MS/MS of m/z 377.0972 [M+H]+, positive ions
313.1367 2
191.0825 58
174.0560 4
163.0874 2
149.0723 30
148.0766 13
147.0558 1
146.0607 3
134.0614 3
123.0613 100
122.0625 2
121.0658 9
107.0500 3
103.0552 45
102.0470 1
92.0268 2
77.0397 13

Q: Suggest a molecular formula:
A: C18H17FN2O4S
Q: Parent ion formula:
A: C18H18FN2O4S+
Q: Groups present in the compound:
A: sulfone; methoxy; benzene ring; aryl fluoride
Q: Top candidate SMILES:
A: COc1ccc(-c2noc(CS(=O)(=O)C(C)c3ccccc3F)n2)cc1
Q: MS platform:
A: Bruker timsTOF Pro 2
Q: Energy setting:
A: 20/40/60 eV combined
Q: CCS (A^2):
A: 270.1
